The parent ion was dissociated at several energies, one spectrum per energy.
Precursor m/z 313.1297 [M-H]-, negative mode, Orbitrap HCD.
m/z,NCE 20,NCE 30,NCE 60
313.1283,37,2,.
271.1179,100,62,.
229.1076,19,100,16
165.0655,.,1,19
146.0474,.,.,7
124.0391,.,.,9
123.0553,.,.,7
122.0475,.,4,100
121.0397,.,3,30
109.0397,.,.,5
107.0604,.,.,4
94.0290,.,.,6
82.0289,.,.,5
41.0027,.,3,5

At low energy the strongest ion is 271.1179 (C14H15N4O2-), but at high energy 122.0475 (C6H6N2O-) outgrows it.
1. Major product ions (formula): 271.1179 C14H15N4O2-; 229.1076 C12H13N4O-; 165.0655 C8H9N2O2-; 122.0475 C6H6N2O-; 121.0397 C6H5N2O-
2. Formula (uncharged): C16H18N4O3
3. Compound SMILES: CC(=O)Nc1ccc(Oc2ccc(NC(C)=O)c(N)c2)cc1N
